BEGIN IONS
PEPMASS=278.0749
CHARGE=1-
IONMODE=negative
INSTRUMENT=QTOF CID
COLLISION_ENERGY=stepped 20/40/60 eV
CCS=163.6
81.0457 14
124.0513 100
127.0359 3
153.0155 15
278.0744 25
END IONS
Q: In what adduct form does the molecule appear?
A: [M-H]-
Q: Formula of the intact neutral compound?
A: C13H11F2N3O2
Q: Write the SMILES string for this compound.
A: Cc1cc(NC(=O)Cc2ccc(F)c(F)c2)nc(=O)[nH]1
Q: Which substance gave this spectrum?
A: 2-(3,4-difluorophenyl)-N-(6-methyl-2-oxo-1,2-dihydropyrimidin-4-yl)acetamide
